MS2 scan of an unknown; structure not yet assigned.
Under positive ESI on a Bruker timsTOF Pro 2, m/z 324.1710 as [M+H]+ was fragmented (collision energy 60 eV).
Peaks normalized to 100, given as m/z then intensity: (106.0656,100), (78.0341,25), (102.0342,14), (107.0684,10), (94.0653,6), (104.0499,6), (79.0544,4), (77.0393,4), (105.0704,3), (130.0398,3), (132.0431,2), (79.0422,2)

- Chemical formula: C19H21N3O2
- Structural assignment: C(Oc1ccc(C#N)cc1)C(=O)N(CCC)CCc1ccccn1
